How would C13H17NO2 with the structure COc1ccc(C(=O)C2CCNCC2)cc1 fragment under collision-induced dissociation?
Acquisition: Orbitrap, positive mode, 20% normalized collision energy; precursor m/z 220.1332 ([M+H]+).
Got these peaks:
80.0494	2
84.0807	2
112.0757	8
202.1230	16
203.1071	2
220.1335	100
